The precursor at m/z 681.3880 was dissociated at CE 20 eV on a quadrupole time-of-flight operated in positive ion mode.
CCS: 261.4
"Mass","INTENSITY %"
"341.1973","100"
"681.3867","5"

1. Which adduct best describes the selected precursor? [2M+H]+
2. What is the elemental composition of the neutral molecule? C19H24N4O2
